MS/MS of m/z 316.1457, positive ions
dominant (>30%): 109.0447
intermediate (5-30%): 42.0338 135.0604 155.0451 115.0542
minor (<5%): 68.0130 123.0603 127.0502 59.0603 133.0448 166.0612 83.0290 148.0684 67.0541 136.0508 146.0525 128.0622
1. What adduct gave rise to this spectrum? [M+H]+
2. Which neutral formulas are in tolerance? C17H18FN3O2 (+0.4 ppm), C18H22NO2P (-1.2 ppm), C12H19ClFN7 (+3.1 ppm); 18 CHNOPSFCl formulas within 5 ppm
3. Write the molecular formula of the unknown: C17H18FN3O2
4. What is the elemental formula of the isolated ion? C17H19FN3O2+
5. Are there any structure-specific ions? 109.0447 = fluorobenzyl
6. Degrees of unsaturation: 10
7. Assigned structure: COc1cc(C(=O)N2CCCC2Cc2ccc(F)cc2)ncn1
8. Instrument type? Orbitrap ID-X
9. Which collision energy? NCE 60
